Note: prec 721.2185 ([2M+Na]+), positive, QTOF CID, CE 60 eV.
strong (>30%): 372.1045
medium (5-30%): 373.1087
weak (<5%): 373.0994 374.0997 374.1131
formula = C16H14F3N5O
precursor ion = C32H28F6N10NaO2+
